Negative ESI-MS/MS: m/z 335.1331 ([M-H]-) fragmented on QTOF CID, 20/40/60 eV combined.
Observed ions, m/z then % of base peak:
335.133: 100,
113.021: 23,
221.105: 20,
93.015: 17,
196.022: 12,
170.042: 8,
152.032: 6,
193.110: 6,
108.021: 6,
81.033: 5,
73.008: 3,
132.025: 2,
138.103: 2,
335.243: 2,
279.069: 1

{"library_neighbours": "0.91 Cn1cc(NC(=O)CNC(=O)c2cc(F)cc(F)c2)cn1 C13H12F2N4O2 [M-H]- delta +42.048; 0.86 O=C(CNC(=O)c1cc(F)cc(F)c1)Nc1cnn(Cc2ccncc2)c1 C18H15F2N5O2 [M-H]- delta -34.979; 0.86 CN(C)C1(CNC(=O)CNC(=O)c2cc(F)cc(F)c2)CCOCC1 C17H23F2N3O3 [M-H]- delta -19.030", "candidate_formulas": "C16H18F2N4O2 (+1.8 ppm), C19H17FN4O (+5.2 ppm), C16H27ClFO2P (-5.2 ppm), C12H14F2N10 (+9.8 ppm); 56 CHNOPSFCl formulas within 10 ppm", "formula": "C16H18F2N4O2", "fragments": "221.105 C10H13N4O2-, 196.022 C9H4F2NO2-, 193.110 C9H13N4O-, 170.042 C8H6F2NO-, 152.032 C8H4F2N-, 113.021 C6H3F2-, 108.021 C4H2N3O-, 93.015 C6H2F-", "groups": "amide; benzene ring; pyrazole; aryl fluoride", "smiles": "CC(C)(C)n1cc(NC(=O)CNC(=O)c2cc(F)cc(F)c2)cn1"}
